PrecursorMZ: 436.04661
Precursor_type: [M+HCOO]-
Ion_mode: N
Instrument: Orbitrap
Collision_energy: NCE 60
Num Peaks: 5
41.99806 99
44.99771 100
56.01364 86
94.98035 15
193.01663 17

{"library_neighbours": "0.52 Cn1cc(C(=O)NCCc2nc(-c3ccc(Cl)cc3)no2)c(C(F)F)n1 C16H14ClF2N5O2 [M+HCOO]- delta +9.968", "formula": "C18H15Cl2N3O3", "fragments": "193.01663 C9H6ClN2O-; 56.01364 C2H2NO-; 41.99806 CNO-", "groups": "amide, methoxy, benzene ring, aryl chloride", "smiles": "COc1cc(C(=O)NCCc2nc(-c3cccc(Cl)c3)no2)ccc1Cl", "name": "4-chloro-N-{2-[3-(3-chlorophenyl)-1,2,4-oxadiazol-5-yl]ethyl}-3-methoxybenzamide"}
